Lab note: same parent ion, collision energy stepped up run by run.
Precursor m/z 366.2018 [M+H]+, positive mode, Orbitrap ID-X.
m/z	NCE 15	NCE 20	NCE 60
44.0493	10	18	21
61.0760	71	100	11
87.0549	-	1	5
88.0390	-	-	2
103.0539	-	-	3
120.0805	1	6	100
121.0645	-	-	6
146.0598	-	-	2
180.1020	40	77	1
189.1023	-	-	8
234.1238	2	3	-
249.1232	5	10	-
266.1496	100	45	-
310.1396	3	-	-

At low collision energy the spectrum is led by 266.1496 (C13H20N3O3+); at high energy, 120.0805 (C8H10N+) takes over.
Annotate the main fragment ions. 266.1496 C13H20N3O3+, 249.1232 C13H17N2O3+, 180.1020 C10H14NO2+, 120.0805 C8H10N+, 61.0760 C2H9N2+, 44.0493 C2H6N+. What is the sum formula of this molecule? C18H27N3O5. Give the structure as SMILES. COC(=O)C(Cc1ccccc1)NC(=O)NCCNC(=O)OC(C)(C)C. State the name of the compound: methyl N-({2-[(tert-butoxycarbonyl)amino]ethyl}carbamoyl)-L-phenylalaninate.
